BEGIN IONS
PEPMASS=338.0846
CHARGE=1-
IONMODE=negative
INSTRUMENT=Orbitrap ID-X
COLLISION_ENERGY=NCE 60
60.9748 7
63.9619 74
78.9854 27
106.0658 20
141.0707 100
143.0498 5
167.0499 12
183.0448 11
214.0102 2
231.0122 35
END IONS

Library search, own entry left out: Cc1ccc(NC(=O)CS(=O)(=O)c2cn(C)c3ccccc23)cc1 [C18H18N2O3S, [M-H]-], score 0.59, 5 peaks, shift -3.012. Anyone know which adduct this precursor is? [M-H]-. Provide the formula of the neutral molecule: C19H17NO3S. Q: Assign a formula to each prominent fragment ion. 231.0122 C12H7O3S-, 78.9854 CH3O2S-, 63.9619 O2S-. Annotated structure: Cc1cccc(NC(=O)CS(=O)(=O)c2ccc3ccccc3c2)c1.
